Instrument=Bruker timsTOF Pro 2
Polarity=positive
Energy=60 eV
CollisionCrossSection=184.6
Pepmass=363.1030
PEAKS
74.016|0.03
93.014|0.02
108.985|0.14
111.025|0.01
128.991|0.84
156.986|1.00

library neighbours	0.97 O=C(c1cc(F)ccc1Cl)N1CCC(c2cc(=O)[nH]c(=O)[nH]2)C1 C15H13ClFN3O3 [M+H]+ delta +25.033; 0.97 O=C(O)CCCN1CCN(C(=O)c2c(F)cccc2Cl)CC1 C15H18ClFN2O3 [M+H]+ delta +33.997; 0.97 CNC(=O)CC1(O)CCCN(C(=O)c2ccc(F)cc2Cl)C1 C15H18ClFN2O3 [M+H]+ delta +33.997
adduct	[M+H]+
candidate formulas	C9H23ClN6O3S2 (-1.2 ppm), C10H15F5N6OS (+2.5 ppm), C17H16ClFN4O2 (+3.2 ppm), C13H20FN4O3PS (-5.7 ppm), C18H11FN6O2 (+8.2 ppm); 122 CHNOPSFCl formulas within 10 ppm
formula	C17H16ClFN4O2
groups	amide; benzene ring; pyridine; piperazine; aryl fluoride; aryl chloride
smiles	N1(c2ccc(C(N)=O)cn2)CCN(C(=O)c2ccc(F)cc2Cl)CC1
